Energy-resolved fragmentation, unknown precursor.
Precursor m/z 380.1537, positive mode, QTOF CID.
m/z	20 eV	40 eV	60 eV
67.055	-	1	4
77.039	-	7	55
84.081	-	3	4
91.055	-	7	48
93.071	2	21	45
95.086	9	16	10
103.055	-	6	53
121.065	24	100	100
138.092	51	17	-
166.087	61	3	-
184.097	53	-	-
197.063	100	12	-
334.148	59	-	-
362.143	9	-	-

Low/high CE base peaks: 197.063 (C10H13O2S+) / 121.065 (C8H9O+).
adduct	[M+H]+
fragments	334.148 C18H24NO3S+, 197.063 C10H13O2S+, 184.097 C9H14NO3+, 166.087 C9H12NO2+, 138.092 C8H12NO+, 121.065 C8H9O+, 103.055 C8H7+, 95.086 C7H11+
formula	C19H25NO5S
smiles	CCS(=O)(=O)c1ccc(C(C)NC(=O)C2(C(=O)O)CC3(CCC3)C2)cc1
name	2-({1-[4-(ethanesulfonyl)phenyl]ethyl}carbamoyl)spiro[3.3]heptane-2-carboxylic acid
